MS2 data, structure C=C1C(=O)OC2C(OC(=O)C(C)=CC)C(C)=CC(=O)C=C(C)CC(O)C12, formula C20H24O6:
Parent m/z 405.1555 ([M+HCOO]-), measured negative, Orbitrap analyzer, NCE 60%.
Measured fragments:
mass, I %, assignment
44.998, 100, CHO2-
99.045, 17, C5H7O2-
135.081, 4, 
